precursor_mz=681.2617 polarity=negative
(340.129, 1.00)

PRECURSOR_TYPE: [2M-H]-. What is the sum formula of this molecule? C16H18F3N3O2. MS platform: Bruker timsTOF Pro 2. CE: 20 eV. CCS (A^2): 254.2.
